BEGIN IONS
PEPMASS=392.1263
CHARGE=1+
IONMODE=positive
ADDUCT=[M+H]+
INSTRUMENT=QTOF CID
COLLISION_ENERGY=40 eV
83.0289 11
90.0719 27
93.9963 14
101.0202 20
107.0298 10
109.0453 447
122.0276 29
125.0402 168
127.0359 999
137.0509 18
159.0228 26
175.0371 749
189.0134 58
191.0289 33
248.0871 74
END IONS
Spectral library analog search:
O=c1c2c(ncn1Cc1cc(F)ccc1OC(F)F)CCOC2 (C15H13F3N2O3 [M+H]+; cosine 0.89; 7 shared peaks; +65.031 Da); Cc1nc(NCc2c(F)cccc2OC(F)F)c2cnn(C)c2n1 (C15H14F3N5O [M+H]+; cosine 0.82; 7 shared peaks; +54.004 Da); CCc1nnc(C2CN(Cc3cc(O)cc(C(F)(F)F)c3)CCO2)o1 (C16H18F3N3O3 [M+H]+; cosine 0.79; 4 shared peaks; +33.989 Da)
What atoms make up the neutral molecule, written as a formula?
C16H20F3N3O3S
Fragment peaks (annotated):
175.0371 C8H6F3O+, 127.0359 C7H5F2+, 109.0453 C7H6F+
Calc. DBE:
7
Compound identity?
1-{[2-(difluoromethoxy)-5-fluorophenyl]methyl}-N-ethyl-N,3,5-trimethyl-1H-pyrazole-4-sulfonamide
Elucidated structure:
CCN(C)S(=O)(=O)c1c(C)nn(Cc2cc(F)ccc2OC(F)F)c1C
